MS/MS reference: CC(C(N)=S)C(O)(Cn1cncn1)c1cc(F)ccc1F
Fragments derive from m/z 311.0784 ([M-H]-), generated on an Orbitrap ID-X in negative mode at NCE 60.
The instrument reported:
[54.0343 5]|[65.0139 18] = C3HN2-|[65.9979 12]|[68.0248 10] = C2H2N3-|[88.0220 89] = C3H6NS-|[93.0140 16] = C6H2F-|[108.0197 100] = C4H2N3O-|[113.0202 51] = C6H3F2-|[119.0295 18]|[120.0248 10]|[150.0353 6]|[160.0194 2]|[174.0340 2]|[174.0468 4] = C9H5FN3-|[175.0303 6]|[182.0351 6]|[192.0566 2]|[202.0412 31]|[222.0473 18]
